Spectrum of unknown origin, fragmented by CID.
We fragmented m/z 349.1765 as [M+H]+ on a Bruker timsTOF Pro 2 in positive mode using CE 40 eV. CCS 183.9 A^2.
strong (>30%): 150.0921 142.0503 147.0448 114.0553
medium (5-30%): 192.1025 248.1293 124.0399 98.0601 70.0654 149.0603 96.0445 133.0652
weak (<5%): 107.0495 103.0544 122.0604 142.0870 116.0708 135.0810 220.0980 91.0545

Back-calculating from [M+H]+, 349.1765 - 1.0073 yields a neutral mass of 348.1692 Da.
Filtering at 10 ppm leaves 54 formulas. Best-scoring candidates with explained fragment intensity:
C11H24N8O3S 0.0 ppm, 88%
C18H24N2O5 +2.0 ppm, 100%
C16H26F2N2O2S +2.6 ppm, 88%
C12H25N6O4P +5.0 ppm, 87%
C11H21FN8O4 +6.4 ppm, 88%
Formula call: C18H24N2O5 | +2.0 ppm | RDBE 8
Subformula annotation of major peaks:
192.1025 C11H14NO2+, loss of C7H11NO3
150.0921 C9H12NO+, loss of C9H13NO4
147.0448 C9H7O2+, loss of C9H18N2O3
142.0503 C6H8NO3+, loss of C12H17NO2
114.0553 C5H8NO2+, loss of C13H17NO3
Each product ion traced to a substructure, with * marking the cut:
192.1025 *C(NC(C)=O)c1ccccc1OCC
150.0921 *NC(*)c1ccccc1OCC
142.0503 *C(=O)N1CCC(C(=O)O)C1
114.0553 *N1CCC(C(=O)O)C1
Our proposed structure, c1ccc(C(CC(=O)N2CCC(C(=O)O)C2)NC(C)=O)c(OCC)c1, matches the formula C18H24N2O5.
